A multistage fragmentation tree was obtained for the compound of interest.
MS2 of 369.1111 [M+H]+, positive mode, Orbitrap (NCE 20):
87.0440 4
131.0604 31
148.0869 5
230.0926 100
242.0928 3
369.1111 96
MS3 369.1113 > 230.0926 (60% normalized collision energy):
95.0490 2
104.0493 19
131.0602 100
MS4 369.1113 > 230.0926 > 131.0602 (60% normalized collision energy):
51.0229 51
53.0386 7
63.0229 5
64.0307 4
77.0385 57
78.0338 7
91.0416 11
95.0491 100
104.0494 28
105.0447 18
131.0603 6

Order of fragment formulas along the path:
C19H18ClN4O2+ -(C7H6ClN)-> C12H12N3O2+ -(C4H5NO2)-> C8H7N2+
1. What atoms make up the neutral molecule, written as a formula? C19H17ClN4O2
2. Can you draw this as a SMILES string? O=C(NCc1nc2ccccc2[nH]1)C1CC(=O)N(c2ccc(Cl)cc2)C1
